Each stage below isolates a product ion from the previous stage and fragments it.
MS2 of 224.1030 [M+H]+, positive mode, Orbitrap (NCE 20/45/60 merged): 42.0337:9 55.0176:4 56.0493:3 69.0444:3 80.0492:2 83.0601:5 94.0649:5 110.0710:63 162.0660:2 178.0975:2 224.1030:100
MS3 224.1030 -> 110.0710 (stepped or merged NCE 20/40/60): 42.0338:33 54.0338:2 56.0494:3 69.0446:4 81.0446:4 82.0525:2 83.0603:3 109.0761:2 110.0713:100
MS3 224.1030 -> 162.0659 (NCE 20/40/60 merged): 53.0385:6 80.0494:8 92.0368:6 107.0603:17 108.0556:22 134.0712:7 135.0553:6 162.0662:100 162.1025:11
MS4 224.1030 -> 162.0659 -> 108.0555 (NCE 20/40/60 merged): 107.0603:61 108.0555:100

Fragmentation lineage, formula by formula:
C10H14N3O3+ -(C5H6O3)-> C5H8N3+
C10H14N3O3+ -(C2H6O2)-> C8H8N3O+ -(C3H2O)-> C5H6N3+
Formula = C10H13N3O3
Smiles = Cn1cc(N2CC(C(=O)O)CCC2=O)cn1
